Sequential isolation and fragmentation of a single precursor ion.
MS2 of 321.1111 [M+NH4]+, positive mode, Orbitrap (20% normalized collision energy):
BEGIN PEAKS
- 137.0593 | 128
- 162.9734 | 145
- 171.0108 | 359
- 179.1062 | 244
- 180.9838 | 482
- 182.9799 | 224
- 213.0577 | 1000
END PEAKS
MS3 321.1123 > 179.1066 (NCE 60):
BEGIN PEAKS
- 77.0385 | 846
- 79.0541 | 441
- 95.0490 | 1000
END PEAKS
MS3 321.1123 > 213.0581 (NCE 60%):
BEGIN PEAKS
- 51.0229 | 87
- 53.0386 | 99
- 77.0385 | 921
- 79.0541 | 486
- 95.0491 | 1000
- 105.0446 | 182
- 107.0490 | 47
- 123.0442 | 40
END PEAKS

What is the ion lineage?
C12H21N2O6S+ -(C2H8N2O3)-> C10H13O3S+
Predicted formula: C12H17NO6S
Connectivity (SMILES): Cc1cc(S(=O)(=O)NOCC(=O)O)ccc1OC(C)C
